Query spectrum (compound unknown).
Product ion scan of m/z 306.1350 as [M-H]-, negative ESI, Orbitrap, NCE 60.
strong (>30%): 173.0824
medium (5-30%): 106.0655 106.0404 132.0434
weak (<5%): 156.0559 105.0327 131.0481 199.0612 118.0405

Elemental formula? C17H17N5O
Tentative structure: Cc1ccc(NC(=O)Nc2cccn3nc(C4CC4)nc23)cc1
Identified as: 3-{2-CYCLOPROPYL-[1,2,4]TRIAZOLO[1,5-A]PYRIDIN-8-YL}-1-(4-METHYLPHENYL)UREA
